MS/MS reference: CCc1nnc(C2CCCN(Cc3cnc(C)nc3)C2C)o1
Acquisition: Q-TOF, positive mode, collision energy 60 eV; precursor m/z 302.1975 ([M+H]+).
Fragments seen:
(107.0610 100) <C6H7N2+>
(80.0485 52)
(138.1058 50)
(136.0884 8) <C7H10N3+>
(96.0681 8) <C5H8N2+>
(109.0771 7) <C6H9N2+>
(167.1183 6) <C9H15N2O+>
(102.0352 5)
(120.0669 5)
(157.0660 5)
(148.0884 5) <C8H10N3+>
(121.0785 4) <C7H9N2+>
(81.0560 4)
(82.0643 4) <C5H8N+>
CCS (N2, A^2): 195.6
